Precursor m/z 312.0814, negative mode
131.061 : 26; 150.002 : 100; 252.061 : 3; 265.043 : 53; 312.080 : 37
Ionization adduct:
[M-H]-
Which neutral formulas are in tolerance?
C16H15N3O2S (+0.6 ppm), C16H12F5N (-1.0 ppm), C13H14ClF2N5 (-6.1 ppm); 52 CHNOPSFCl formulas within 10 ppm
Deduce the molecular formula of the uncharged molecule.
C16H15N3O2S
What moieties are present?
amide; thioether; benzene ring; pyridine; imidazole
Proposed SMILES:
CONC(=O)c1ccccc1SCc1cn2ccccc2n1
Instrument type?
Bruker timsTOF Pro 2
CE:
20 eV
Collision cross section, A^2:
174.2
